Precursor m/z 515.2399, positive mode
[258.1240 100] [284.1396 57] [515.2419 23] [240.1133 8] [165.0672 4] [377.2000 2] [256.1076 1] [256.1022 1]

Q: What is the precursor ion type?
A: [2M+H]+
Q: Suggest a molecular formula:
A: C14H15N3O2
Q: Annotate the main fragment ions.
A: 258.1240 C14H16N3O2+, 240.1133 C14H14N3O+, 165.0672 C8H9N2O2+
Q: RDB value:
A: 9
Q: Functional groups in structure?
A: amide, pyridine
Q: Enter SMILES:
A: CC1c2cccn2CCN1C(=O)c1cccnc1O
Q: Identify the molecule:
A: 3-{1-methyl-1H,2H,3H,4H-pyrrolo[1,2-a]pyrazine-2-carbonyl}pyridin-2-ol
Q: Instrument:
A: Bruker timsTOF Pro 2
Q: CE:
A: 20 eV
Q: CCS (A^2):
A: 222.4
